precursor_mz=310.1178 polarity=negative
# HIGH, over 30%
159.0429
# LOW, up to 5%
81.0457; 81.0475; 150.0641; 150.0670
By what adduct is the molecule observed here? [M-H]-
What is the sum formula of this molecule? C15H16F3N3O
Precursor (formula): C15H15F3N3O-
Structure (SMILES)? CC(Cc1ccccc1C(F)(F)F)NC(=O)Cn1ccnc1
Which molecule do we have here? 2-(1H-imidazol-1-yl)-N-{1-[2-(trifluoromethyl)phenyl]propan-2-yl}acetamide
Instrument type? Bruker timsTOF Pro 2
Collision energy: 40 eV
CCS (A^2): 167.3
